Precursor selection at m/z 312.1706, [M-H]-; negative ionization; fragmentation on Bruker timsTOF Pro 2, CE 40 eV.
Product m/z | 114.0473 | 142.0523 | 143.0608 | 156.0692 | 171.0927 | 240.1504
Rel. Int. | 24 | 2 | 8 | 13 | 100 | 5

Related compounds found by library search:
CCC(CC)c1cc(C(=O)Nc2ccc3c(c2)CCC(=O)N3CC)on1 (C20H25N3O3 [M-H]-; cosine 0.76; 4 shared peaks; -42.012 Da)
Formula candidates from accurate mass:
C15H27ClF3N (-1.7 ppm), C18H23N3O2 (-3.7 ppm), C16H28NO3P (-9.0 ppm); 25 CHNOPSFCl formulas within 10 ppm
Empirical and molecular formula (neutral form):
C18H23N3O2
Main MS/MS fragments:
240.1504 C15H18N3-; 171.0927 C11H11N2-; 156.0692 C10H8N2-; 143.0608 C9H7N2-
Structure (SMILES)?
CCn1cc(CN2CCCC2CC(=O)O)c(-c2ccccc2)n1
